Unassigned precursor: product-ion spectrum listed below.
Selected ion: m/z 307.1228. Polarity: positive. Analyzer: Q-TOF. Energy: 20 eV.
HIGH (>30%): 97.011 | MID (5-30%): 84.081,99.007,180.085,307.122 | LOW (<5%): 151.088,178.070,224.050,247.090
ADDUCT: [M+H]+
FORMULA: C14H18N4O2S
SMILES: O(C)C(=O)c1cn(C2CCN(Cc3cccs3)CC2)nn1
